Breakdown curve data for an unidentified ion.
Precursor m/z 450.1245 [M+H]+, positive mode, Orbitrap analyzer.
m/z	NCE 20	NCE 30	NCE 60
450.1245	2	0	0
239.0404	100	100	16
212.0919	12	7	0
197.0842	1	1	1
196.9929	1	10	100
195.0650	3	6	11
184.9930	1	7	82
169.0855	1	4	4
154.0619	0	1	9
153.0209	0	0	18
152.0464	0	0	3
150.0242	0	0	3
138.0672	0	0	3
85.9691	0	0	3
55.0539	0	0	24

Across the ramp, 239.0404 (C11H12ClN2S+) is the base peak at the low end and 196.9929 (C8H6ClN2S+) at the high end.
{"formula": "C21H24ClN3O4S", "smiles": "COc1cc(C(=O)NC(=S)Nc2cccc(Cl)c2N2CCCC2)cc(OC)c1OC", "name": "N-{[3-chloro-2-(pyrrolidin-1-yl)phenyl]carbamothioyl}-3,4,5-trimethoxybenzamide"}
